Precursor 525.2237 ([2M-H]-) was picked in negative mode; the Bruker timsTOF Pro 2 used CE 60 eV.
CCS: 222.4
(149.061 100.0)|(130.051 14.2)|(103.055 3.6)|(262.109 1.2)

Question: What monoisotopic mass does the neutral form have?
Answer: 263.1158
Question: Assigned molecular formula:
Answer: C14H17NO4
Question: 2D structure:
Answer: C1(C(=O)O)COCCN1C(=O)CCc1ccccc1
